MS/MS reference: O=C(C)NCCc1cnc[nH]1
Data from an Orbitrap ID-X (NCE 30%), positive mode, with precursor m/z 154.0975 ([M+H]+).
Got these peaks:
{"mz": [43.0178,83.0602,95.0603,112.0869,136.0871,154.0976], "ab": [2.2,2.3,100.0,24.1,3.2,3.6]}
